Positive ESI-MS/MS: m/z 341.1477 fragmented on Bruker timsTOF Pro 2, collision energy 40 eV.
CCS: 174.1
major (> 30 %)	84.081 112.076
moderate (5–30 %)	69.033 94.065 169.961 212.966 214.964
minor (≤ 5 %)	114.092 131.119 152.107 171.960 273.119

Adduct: [M+H]+
Formula: C17H19F3N2O2
Smiles: O=C(Nc1ccccc1C(F)(F)F)C1CCN(C(=O)C2CC2)CC1
